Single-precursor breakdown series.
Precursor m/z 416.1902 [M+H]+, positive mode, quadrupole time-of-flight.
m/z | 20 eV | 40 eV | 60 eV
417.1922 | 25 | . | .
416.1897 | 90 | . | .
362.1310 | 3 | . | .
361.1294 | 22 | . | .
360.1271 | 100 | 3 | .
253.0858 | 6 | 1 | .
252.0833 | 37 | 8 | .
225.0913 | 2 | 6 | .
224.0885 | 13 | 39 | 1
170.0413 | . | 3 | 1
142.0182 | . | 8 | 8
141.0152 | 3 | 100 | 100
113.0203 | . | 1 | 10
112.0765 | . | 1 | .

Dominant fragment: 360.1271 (C17H16F2N5O2+) at low energy, 141.0152 (C7H3F2O+) at high energy.
formula: C21H23F2N5O2
smiles: CC(C)(C)n1cc(C#N)c(NC(=O)C2CCN(C(=O)c3ccc(F)cc3F)CC2)n1
name: N-(1-tert-butyl-4-cyano-1H-pyrazol-3-yl)-1-(2,4-difluorobenzoyl)piperidine-4-carboxamide
